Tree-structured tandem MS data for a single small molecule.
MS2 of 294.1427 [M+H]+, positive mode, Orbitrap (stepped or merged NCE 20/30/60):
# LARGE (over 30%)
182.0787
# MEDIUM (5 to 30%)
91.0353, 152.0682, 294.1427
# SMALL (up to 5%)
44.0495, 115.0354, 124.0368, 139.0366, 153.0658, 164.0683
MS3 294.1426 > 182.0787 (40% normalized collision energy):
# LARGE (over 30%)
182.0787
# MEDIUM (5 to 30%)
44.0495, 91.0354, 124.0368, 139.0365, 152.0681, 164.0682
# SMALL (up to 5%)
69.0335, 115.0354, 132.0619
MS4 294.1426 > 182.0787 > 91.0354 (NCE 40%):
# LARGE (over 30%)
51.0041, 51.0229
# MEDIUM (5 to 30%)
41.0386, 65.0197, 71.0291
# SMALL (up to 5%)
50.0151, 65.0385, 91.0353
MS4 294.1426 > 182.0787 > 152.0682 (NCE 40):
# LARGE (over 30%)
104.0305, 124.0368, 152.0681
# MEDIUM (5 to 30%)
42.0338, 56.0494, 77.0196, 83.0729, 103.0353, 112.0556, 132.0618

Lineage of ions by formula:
C12H19F3N3O2+ -(C5H8N2O)-> C7H11F3NO+ -(C3H6FNO)-> C4H5F2+
C12H19F3N3O2+ -(C5H8N2O)-> C7H11F3NO+ -(CH2O)-> C6H9F3N+
Q: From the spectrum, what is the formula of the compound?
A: C12H18F3N3O2
Q: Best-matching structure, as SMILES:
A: CCCc1nc(CN2CCCC(O)(C(F)(F)F)C2)no1
